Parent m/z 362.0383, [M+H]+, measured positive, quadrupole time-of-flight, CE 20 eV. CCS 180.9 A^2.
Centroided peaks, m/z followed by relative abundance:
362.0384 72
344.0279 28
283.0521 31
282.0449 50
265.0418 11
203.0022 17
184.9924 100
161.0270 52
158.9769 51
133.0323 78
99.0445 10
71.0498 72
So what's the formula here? C15H17Cl2NO3S. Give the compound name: N-[(1R,2S)-2-(2,4-dichlorophenyl)cyclopropyl]-1-methanesulfonylcyclobutane-1-carboxamide. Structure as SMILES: CS(=O)(=O)C1(C(=O)NC2CC2c2ccc(Cl)cc2Cl)CCC1.
